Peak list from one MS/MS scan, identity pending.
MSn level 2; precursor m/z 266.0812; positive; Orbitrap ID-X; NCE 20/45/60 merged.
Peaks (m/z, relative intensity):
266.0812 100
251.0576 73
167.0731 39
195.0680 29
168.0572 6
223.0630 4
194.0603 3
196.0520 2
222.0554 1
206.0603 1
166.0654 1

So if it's [M+H]+, the molecule itself is 266.0812 - 1.0073 = 265.0739 Da.
Got 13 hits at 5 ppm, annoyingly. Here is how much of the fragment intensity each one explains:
C16H11NO3 +0.1 ppm, 100%
C7H13FN5O3P -0.3 ppm, 100%
C14H13F2NS +0.9 ppm, 71%
C11H12ClN5O +3.3 ppm, 55%
Parsimony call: C16H11NO3 (+0.1 ppm, RDBE 12) beats C7H13FN5O3P, which covers the fragments equally but needs more heteroatom kinds.
Taking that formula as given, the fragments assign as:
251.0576 C15H9NO3+, loss of a methyl radical (CH3)
223.0630 C14H9NO2+, loss of C2H3O
195.0680 C13H9NO+, loss of C3H3O2
194.0603 C13H8NO+, loss of C3H4O2
Best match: Piperolactam A (C16H11NO3), SMILES COc1cc2c3c(cc4ccccc4c3c1O)NC2=O
Class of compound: Aristolactams
Name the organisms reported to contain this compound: Piper longum, Houttuynia cordata, Piper sanctum, among others
